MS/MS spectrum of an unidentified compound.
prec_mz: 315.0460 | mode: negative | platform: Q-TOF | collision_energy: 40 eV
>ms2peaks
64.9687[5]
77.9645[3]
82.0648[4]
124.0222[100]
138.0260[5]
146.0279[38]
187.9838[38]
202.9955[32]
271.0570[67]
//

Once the [M-H]- adduct is accounted for, M = 315.0460 + 1.0073 = 316.0533 Da.
The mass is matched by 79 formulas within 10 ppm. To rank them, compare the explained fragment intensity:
C12H13FN2O5S +1.1 ppm, 100%
C9H18Cl2N4O2S +1.7 ppm, 100%
C10H15F3N2O2S2 +1.8 ppm, 100%
C12H16N2O4S2 -5.9 ppm, 100%
Rather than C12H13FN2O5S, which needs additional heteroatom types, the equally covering C12H16N2O4S2 is selected (-5.9 ppm, RDBE 6).
Working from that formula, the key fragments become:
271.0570 C11H15N2O2S2-, loss of carbon dioxide (CO2)
202.9955 C6H7N2O2S2-, loss of C6H8O2
187.9838 C6H6NO2S2-, loss of C6H9NO2
146.0279 C5H8NO2S-, loss of C7H7NO2S
124.0222 C6H6NS-, loss of C6H9NO4S
Cleaved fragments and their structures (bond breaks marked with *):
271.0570 *C1CCCN(S(=O)(=O)c2cnc(C3CC3)s2)C1
202.9955 *N(*)S(=O)(=O)c1cnc(C2CC2)s1
187.9838 *S(=O)(=O)c1cnc(C2CC2)s1
146.0279 *C1CCCN(S(*)(=O)=O)C1
Solution: 1-[(2-cyclopropyl-1,3-thiazol-5-yl)sulfonyl]piperidine-3-carboxylic acid (C12H16N2O4S2), SMILES O=C(O)C1CCCN(S(=O)(=O)c2cnc(C3CC3)s2)C1.
